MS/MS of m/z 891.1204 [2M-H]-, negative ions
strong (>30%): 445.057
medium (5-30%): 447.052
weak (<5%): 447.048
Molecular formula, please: C19H21Cl2FN2O3S. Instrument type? Bruker timsTOF Pro 2. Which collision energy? stepped 20/40/60 eV. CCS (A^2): 274.4.
